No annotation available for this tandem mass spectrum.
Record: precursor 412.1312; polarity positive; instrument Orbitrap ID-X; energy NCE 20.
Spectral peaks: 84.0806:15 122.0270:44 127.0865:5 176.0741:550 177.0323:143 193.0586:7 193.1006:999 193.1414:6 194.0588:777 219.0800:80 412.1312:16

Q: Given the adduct [M+H]+, what is the neutral mass? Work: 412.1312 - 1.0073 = 411.1239 Da.
93 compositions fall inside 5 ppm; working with C16H21F4N3O3S (-0.1 ppm; RDBE 6).
Main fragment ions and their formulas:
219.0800 C8H15N2O3S+, loss of C8H7F4N
194.0588 C8H8F4N+, loss of C8H14N2O3S
193.1006 C7H17N2O2S+, loss of C9H5F4NO
177.0323 C8H5F4+, loss of C8H17N3O3S
176.0741 C7H14NO2S+, loss of C9H8F4N2O
Substructures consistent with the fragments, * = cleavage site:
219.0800 *C(=O)NC1CCN(S(=O)(=O)CC)CC1
194.0588 *NCc1ccc(F)cc1C(F)(F)F
193.1006 *NC1CCN(S(=O)(=O)CC)CC1
177.0323 *Cc1ccc(F)cc1C(F)(F)F
The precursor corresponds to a C16H21F4N3O3S species with structure CCS(=O)(=O)N1CCC(NC(=O)NCc2ccc(F)cc2C(F)(F)F)CC1.
